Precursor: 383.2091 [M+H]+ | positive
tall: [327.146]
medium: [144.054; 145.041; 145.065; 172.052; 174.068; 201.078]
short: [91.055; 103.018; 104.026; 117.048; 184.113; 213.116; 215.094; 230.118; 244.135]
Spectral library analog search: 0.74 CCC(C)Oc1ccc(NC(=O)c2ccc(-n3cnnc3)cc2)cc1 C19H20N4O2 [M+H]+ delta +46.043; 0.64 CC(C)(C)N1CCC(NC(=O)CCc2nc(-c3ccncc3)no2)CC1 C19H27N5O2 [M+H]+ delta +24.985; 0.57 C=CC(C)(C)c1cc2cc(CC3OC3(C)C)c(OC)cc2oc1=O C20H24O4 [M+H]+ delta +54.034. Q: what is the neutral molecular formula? C21H26N4O3. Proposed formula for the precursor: C21H27N4O3+. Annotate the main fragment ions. 327.146 C17H19N4O3+, 201.078 C10H9N4O+, 174.068 C9H8N3O+, 172.052 C9H6N3O+, 144.054 C8H6N3+. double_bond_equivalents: 11. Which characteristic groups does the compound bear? ester, amide, benzene ring, pyrrolidine. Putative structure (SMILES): CC(C)(C)OC(=O)C12CCCC1CN(C(=O)c1ccc(-n3cnnc3)cc1)C2. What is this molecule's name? tert-butyl (3aS,6aR)-2-[4-(4H-1,2,4-triazol-4-yl)benzoyl]-octahydrocyclopenta[c]pyrrole-3a-carboxylate. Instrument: Bruker timsTOF Pro 2. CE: 60 eV. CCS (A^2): 209.3.
